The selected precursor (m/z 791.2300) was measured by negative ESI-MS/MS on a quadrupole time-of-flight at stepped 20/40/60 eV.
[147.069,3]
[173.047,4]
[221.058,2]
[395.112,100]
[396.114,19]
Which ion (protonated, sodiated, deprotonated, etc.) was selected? [2M-H]-. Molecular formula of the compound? C21H15F3N4O. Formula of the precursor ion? C42H29F6N8O2-. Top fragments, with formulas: 173.047 C8H5N4O-. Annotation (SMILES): FC(F)(F)c1ccc(-c2ccccc2C(=O)Nc2ccc3nc(C)nn3c2)cc1.
